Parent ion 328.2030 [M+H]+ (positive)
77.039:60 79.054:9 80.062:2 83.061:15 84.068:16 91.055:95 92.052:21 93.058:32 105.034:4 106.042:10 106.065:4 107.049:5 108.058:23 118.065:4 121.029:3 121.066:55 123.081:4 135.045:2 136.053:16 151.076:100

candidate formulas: C19H25N3O2 (+3.2 ppm), C24H25N (-9.1 ppm), C9H29N9S2 (-9.2 ppm); 27 CHNOPSFCl formulas within 10 ppm
formula: C19H25N3O2
diagnostic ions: 91.055 = benzyl/tropylium, 77.039 = phenyl
smiles: COc1cc(CN2CCN(Cc3ccccn3)CC2)cc(OC)c1
instrument: Bruker timsTOF Pro 2
collision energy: 60 eV
ccs: 187.1
